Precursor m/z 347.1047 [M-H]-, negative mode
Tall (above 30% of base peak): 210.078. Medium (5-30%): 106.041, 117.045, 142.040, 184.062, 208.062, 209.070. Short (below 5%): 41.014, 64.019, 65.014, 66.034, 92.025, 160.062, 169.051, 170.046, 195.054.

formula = C18H13FN6O
precursor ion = C18H12FN6O-
fragments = 210.078 C11H8N5-; 209.070 C11H7N5-; 208.062 C11H6N5-
groups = amide, benzene ring, pyridine, pyrimidine, aryl fluoride
smiles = Cc1c(C(=O)Nc2ccc(F)cc2)cnc2nc(-c3cccnc3)nn12
instrument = Orbitrap ID-X
collision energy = NCE 60%
